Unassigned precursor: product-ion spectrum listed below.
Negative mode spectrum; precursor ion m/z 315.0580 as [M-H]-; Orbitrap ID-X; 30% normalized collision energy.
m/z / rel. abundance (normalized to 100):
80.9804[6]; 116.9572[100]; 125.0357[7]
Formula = C13H17ClN2O3S
Smiles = N(CC1CCN(C(=O)OC)CC1)C(=O)c1ccc(Cl)s1
